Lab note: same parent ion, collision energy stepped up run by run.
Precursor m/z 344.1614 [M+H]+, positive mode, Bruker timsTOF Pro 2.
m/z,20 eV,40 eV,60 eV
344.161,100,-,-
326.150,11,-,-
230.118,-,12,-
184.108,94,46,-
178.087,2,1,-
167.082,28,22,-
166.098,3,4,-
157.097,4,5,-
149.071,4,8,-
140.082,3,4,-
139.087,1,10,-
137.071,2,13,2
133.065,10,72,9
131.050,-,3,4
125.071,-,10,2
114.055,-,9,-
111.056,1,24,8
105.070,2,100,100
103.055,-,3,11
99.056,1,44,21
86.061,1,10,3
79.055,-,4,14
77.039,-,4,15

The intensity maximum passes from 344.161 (C18H22N3O4+) at low energy to 105.070 (C8H9+) at high energy.
Assign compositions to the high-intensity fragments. 326.150 C18H20N3O3+, 230.118 C14H16NO2+, 184.108 C8H14N3O2+, 167.082 C8H11N2O2+, 137.071 C7H9N2O+, 133.065 C9H9O+, 125.071 C6H9N2O+, 111.056 C5H7N2O+
Which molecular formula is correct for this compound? C18H21N3O4
What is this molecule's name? 2-(1,3-dihydro-2-benzofuran-5-yl)-N-[(3S,4S)-4-[(1-methyl-1H-pyrazol-4-yl)oxy]oxolan-3-yl]acetamide
Which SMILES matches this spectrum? Cn1cc(OC2COCC2NC(=O)Cc2ccc3c(c2)COC3)cn1
